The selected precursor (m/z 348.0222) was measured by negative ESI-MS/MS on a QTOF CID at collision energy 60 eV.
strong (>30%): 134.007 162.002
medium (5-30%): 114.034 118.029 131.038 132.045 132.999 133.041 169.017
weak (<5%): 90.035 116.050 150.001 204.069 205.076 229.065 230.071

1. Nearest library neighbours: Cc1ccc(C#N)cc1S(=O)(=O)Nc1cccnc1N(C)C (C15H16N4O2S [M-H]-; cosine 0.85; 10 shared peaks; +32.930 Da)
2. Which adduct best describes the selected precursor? [M-H]-
3. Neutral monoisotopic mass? 349.0288
4. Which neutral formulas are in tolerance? C15H12ClN3O3S (+2.0 ppm), C19H9FNO3P (-2.7 ppm), C10H10ClF2N7OS (-8.4 ppm); 119 CHNOPSFCl formulas within 10 ppm
5. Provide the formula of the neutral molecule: C15H12ClN3O3S
6. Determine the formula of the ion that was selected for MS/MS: C15H11ClN3O3S-
7. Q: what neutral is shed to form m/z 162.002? C7H7ClN2O2
8. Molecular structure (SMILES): Cc1ccc(C#N)cc1S(=O)(=O)Nc1ccc(C(N)=O)c(Cl)c1
9. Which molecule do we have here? 2-chloro-4-(5-cyano-2-methylbenzenesulfonamido)benzamide
